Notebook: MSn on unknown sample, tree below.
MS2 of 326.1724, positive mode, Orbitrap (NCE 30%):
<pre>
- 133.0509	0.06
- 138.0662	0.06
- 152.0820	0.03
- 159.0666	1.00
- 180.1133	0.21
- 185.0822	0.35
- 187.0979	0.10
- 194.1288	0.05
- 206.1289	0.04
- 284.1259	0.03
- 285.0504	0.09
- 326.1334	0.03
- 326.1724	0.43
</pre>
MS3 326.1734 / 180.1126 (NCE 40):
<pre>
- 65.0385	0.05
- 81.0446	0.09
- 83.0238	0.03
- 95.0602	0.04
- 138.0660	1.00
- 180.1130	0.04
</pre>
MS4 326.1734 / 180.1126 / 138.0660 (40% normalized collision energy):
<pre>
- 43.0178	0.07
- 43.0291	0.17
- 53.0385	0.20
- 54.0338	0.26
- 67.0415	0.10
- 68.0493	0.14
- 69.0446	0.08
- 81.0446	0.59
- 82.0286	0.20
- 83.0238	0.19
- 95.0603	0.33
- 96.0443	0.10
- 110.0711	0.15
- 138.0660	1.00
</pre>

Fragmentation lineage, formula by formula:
C16H20N7O+, minus C7H6N4 gives C9H14N3O+, minus C3H6 gives C6H8N3O+
Which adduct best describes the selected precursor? [M+H]+. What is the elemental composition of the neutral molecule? C16H19N7O. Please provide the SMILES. Cn1nc(C2CCN(c3nccc(C#N)n3)CC2)n(C2CC2)c1=O.
